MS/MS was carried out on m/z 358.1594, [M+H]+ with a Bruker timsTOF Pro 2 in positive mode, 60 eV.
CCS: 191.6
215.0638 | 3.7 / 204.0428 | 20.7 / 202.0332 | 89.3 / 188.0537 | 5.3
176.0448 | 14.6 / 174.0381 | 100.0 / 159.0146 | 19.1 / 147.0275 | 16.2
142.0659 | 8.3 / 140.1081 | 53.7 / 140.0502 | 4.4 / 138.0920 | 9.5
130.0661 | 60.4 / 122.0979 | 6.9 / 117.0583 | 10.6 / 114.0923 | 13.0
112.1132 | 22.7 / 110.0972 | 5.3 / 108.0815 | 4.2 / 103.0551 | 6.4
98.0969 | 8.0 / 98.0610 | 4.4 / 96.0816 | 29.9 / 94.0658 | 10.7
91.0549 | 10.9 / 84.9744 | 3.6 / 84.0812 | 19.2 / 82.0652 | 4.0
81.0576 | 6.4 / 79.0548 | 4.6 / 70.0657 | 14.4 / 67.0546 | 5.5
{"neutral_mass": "357.1511", "candidate_formulas": "C19H23N3O2S (+2.9 ppm), C11H19N9O5 (+3.4 ppm), C10H22F2N7O3P (+8.8 ppm); 65 CHNOPSFCl formulas within 10 ppm", "formula": "C19H23N3O2S", "fragments": "202.0332 C11H8NOS+; 174.0381 C10H8NS+; 159.0146 C9H5NS+; 140.1081 C8H14NO+; 112.1132 C7H14N+; 96.0816 C6H10N+; 84.0812 C5H10N+; 70.0657 C4H8N+", "rdbe": "10", "groups": "amide; tertiary amine; benzene ring; morpholine; pyrrolidine; thiazole", "smiles": "Cc1ccc(-c2nc(C(=O)NCC3CN4CCCC4CO3)cs2)cc1"}
